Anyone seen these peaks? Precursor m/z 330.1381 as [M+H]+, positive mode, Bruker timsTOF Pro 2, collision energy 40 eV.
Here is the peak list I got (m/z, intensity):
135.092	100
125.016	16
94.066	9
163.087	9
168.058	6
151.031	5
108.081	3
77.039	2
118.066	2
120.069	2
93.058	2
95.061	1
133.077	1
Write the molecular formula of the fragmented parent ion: C18H21ClN3O+. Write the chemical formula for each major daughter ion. 168.058 C9H11ClN+; 163.087 C9H11N2O+; 135.092 C8H11N2+; 125.016 C7H6Cl+; 94.066 C6H8N+. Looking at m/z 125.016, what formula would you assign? C7H6Cl+. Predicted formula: C18H20ClN3O. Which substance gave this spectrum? 5-[3-(3-chlorophenyl)azetidine-1-carbonyl]-3-methyl-4,5,6,7-tetrahydro-1H-indazole. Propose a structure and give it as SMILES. C1C(c2cccc(Cl)c2)CN1C(=O)C1CCc2[nH]nc(C)c2C1.
